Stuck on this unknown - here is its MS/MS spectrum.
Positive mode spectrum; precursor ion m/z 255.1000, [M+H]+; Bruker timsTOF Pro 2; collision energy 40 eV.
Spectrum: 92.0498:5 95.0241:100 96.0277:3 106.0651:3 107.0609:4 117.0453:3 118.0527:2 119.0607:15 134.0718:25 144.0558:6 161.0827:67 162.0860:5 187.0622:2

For [M+H]+ the neutral molecule weighs 255.1000 - 1.0073 = 254.0927.
At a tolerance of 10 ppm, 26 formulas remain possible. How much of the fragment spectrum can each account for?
C9H11FN6O2 -0.1 ppm, 98%
C10H15N4O2P -2.1 ppm, 96%
C11H15ClN4O -2.8 ppm, 93%
C12H10N6O +4.4 ppm, 97%
C9H14N6OS -8.9 ppm, 96%
Equal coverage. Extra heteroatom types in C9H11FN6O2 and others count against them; C12H10N6O stands (+4.4 ppm, RDBE 11).
How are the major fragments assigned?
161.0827 C8H9N4+, loss of C4H2N2O
144.0558 C8H6N3+, loss of C4H5N3O
95.0241 C4H3N2O+, loss of C8H8N4
92.0498 C6H6N+, loss of C6H5N5O
Proposed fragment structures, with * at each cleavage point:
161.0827 *Nc1cccc(-c2nnc[nH]2)c1
144.0558 *c1cccc(-c2nnc[nH]2)c1
95.0241 *C(=O)c1cn[nH]c1
92.0498 *Nc1cccc(*)c1
Formula C12H10N6O - structure c1(-c2nnc[nH]2)cccc(NC(=O)c2cn[nH]c2)c1.
